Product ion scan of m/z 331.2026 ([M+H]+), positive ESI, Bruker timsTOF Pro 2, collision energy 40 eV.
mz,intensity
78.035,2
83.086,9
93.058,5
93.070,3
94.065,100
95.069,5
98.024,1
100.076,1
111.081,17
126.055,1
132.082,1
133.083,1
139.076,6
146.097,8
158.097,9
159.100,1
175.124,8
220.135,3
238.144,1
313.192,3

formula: C19H26N2O3
smiles: O=C(N1CCC(O)(Cc2ccncc2)CC1)C12CCCC1OCC2
name: rac-1-[(3aR,6aS)-hexahydro-2H-cyclopenta[b]furan-3a-carbonyl]-4-[(pyridin-4-yl)methyl]piperidin-4-ol
